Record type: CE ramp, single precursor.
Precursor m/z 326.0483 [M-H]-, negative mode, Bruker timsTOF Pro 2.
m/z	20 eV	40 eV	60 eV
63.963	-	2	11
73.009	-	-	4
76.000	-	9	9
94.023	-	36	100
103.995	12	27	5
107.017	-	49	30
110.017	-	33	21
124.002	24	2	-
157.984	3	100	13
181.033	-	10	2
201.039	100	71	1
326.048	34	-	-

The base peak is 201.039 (C9H10FO2S-) when the collision energy is low and 94.023 (C6H3F-) when it is high.
1. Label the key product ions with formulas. 201.039 C9H10FO2S-; 157.984 C6H3FO2S-; 124.002 C3HF3NO-; 107.017 C3H7O2S-; 103.995 C3F2NO-; 94.023 C6H3F-; 63.963 O2S-
2. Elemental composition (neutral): C12H13F4NO3S
3. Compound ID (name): 2-fluoro-5-(propane-2-sulfonyl)-N-(2,2,2-trifluoroethyl)benzamide
4. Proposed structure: CC(C)S(=O)(=O)c1ccc(F)c(C(=O)NCC(F)(F)F)c1
